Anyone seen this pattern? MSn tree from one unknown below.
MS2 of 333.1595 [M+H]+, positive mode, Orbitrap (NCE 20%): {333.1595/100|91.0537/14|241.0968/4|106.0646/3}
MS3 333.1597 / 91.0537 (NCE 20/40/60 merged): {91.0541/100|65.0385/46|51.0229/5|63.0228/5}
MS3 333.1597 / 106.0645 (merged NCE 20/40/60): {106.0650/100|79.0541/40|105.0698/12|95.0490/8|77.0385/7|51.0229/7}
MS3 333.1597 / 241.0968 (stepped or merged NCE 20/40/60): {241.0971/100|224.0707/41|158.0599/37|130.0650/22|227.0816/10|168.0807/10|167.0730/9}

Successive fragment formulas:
C21H21N2O2+, minus C14H14N2O2 gives C7H7+
C21H21N2O2+, minus C7H8 gives C14H13N2O2+
1. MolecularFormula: C21H20N2O2
2. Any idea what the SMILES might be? c1cccc(CN=C(C)c2c(O)c3cccc4c3n(c2=O)CCC4)c1
